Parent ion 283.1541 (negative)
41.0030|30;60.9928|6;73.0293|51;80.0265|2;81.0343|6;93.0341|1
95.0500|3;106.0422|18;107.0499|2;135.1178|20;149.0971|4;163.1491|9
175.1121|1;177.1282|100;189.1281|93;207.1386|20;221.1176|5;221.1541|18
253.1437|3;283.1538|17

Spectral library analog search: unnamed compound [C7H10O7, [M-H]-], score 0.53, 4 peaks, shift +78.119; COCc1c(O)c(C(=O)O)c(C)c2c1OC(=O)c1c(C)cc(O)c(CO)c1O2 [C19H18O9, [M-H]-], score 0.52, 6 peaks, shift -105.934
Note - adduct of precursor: [M-H]-
MolecularFormula: C15H24O5
Write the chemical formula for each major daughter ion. 221.1541 C14H21O2-, 207.1386 C13H19O2-, 189.1281 C13H17O-, 177.1282 C12H17O-, 135.1178 C10H15-, 106.0422 C7H6O-, 73.0293 C3H5O2-, 41.0030 C2HO-
How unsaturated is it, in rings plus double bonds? 4
Functional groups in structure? carboxylic acid, ester, alcohol, methoxy
Give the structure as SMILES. C(C=CC=CCCC)(CCC(=O)OC)C(CO)C(=O)O
MS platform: Orbitrap ID-X
Energy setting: NCE 20/30/60 merged
